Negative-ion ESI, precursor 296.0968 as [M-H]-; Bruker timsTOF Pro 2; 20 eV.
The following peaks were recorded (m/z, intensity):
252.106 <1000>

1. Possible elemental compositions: C13H17FN3O2P (-0.6 ppm), C12H13F2N5O2 (+1.2 ppm), C14H19NO4S (+2.0 ppm), C6H15F4N5O4 (-6.5 ppm), C15H20FNS2 (+6.6 ppm); 30 CHNOPSFCl formulas within 10 ppm
2. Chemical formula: C14H19NO4S
3. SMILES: CC(C)COC1CCN(C(=O)c2ccc(C(=O)O)s2)C1
